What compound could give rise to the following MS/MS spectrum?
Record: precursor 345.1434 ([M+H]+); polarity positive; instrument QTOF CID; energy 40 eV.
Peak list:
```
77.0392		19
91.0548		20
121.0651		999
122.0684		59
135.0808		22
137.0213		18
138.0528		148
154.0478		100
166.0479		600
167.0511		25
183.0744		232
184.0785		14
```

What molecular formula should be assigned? C16H19F3N2O3. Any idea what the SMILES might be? COc1ccc(CCC(=O)N2CC(C(N)=O)C(C(F)(F)F)C2)cc1.
